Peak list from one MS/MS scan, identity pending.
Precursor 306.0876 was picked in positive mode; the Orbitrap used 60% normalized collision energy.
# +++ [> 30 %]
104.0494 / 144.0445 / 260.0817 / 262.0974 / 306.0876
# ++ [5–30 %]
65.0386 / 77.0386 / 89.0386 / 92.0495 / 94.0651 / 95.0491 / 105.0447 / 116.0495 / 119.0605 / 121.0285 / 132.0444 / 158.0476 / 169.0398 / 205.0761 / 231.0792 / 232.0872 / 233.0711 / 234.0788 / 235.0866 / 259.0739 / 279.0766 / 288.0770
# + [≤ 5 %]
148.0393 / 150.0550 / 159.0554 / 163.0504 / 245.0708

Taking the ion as [M+H]+, the neutral mass is 306.0876 - 1.0073 = 305.0803 Da.
At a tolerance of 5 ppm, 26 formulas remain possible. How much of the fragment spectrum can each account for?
C9H13ClFN7O2 0.0 ppm, 85%
C8H13FN7O3P +0.6 ppm, 100%
C17H11N3O3 +0.9 ppm, 100%
C9H15N5O5S +3.1 ppm, 74%
C13H15F3NO2P +3.5 ppm, 72%
Candidate C17H11N3O3 preferred (+0.9 ppm, RDBE 14); candidates such as C8H13FN7O3P achieve the same coverage only with more heteroatom kinds.
Explained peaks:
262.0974 C16H12N3O+, loss of carbon dioxide (CO2)
260.0817 C16H10N3O+, loss of formic acid (or H2O + CO) (CH2O2)
104.0494 C7H6N+, loss of C10H6N2O3
95.0491 C6H7O+, loss of C11H5N3O2
92.0495 C6H6N+, loss of C11H6N2O3
Possible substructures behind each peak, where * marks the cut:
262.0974 *c1cccc(Nc2ncnc3c2oc2ccccc23)c1
260.0817 *c1cccc(Nc2ncnc3c2oc2ccccc23)c1
92.0495 *Nc1cccc(*)c1
Compound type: Benzenoids > Benzene and substituted derivatives > Benzoic acids and derivatives
Hit: 3-([1]benzofuro[3,2-d]pyrimidin-4-ylamino)benzoic acid, C17H11N3O3, c1ccc(Nc2ncnc3c2oc2ccccc23)cc1C(=O)O
